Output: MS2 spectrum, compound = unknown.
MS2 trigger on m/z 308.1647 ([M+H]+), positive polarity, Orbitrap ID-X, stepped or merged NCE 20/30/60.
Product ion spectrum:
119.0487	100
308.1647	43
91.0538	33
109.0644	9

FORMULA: C20H21NO2
SMILES: CC1=CC(C)(C)Nc2ccc(OC(=O)c3cccc(C)c3)cc21
